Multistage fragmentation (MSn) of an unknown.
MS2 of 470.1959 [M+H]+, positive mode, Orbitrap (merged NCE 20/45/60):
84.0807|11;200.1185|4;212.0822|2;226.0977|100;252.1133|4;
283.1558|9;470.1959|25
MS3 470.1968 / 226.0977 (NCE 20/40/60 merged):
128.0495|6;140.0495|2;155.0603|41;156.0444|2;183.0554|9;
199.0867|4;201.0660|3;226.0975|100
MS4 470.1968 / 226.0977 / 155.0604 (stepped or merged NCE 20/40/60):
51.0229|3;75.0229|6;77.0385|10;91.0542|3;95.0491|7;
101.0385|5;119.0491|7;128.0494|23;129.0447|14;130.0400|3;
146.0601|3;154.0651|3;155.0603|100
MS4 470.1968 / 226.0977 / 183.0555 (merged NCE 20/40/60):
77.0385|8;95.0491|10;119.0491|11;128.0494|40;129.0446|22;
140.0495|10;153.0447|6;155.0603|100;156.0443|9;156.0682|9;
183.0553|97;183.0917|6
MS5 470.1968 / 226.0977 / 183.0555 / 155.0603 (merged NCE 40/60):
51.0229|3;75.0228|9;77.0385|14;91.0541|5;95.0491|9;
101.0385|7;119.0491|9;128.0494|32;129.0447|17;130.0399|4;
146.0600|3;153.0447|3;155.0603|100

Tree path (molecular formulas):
C24H29ClN5O3+, minus C11H17ClN2O2 gives C13H12N3O+, minus C3H5NO gives C10H7N2+
C24H29ClN5O3+, minus C11H17ClN2O2 gives C13H12N3O+, minus C2H5N gives C11H7N2O+, minus CO gives C10H7N2+
Best-fit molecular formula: C24H28ClN5O3
Library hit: 1-(5-chloro-2,4-dimethoxyphenyl)-3-[4-methyl-2-(4-methylpiperazin-1-yl)quinolin-6-yl]urea
Tentative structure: COc1cc(OC)c(NC(=O)Nc2ccc3nc(N4CCN(C)CC4)cc(C)c3c2)cc1Cl
